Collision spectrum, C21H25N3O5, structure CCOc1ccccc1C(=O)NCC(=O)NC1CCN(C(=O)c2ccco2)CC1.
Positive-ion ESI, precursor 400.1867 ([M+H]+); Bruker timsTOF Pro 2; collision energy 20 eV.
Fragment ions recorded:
above 30% of base peak	206.0821 [C11H12NO3+], 149.0604 [C9H9O2+]
5-30%	400.1870 [C21H26N3O5+], 195.1136 [C10H15N2O2+], 178.0871 [C10H12NO2+]
below 5%	121.0652 [C8H9O+]
Collision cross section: 192.6
